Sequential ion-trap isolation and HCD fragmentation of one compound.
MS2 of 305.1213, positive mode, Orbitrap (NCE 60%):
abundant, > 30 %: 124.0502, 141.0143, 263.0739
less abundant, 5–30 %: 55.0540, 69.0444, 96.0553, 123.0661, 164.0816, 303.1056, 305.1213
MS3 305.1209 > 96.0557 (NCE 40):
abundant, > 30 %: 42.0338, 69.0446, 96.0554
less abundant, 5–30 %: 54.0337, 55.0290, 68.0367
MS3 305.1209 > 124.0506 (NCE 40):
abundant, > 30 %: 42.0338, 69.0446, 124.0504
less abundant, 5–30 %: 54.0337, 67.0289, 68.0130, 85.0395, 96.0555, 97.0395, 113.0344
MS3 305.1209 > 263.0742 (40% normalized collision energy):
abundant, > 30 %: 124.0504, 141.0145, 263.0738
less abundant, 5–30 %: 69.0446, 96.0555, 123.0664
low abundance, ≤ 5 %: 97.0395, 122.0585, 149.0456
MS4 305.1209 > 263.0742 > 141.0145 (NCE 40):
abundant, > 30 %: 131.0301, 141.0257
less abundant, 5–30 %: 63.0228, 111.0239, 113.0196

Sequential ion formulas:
C15H15F2N4O+ -(C11H9F2NO)-> C4H6N3+
C15H15F2N4O+ -(C10H9F2N)-> C5H6N3O+
C15H15F2N4O+ -(C3H6)-> C12H9F2N4O+ -(C5H6N4)-> C7H3F2O+
{"adduct": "[M+H]+", "formula": "C15H14F2N4O", "smiles": "O=C(Nc1cnc(N2CCCC2)nc1)c1cc(F)cc(F)c1", "name": "3,5-DIFLUORO-N-[2-(PYRROLIDIN-1-YL)PYRIMIDIN-5-YL]BENZAMIDE"}
